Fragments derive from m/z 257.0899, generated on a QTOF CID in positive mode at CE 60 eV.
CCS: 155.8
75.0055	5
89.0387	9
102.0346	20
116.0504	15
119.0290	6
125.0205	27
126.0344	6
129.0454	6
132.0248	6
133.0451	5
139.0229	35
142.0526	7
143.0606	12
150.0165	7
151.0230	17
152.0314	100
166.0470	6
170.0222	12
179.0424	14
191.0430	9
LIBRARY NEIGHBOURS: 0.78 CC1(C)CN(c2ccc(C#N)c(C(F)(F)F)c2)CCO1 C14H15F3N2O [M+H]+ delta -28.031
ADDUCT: [M+H]+
CANDIDATE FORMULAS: C8H17ClN2O5 (+0.1 ppm), C12H11F3N2O (+1.1 ppm), C14H15ClF2 (-1.6 ppm), C9H18ClFN2OS (+5.4 ppm); 26 CHNOPSFCl formulas within 10 ppm
FORMULA: C12H11F3N2O
PRECURSOR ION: C12H12F3N2O+
NEUTRAL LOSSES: C4H9NO (morpholine) to 170.0222
SMILES: N#Cc1ccc(N2CCOCC2)cc1C(F)(F)F
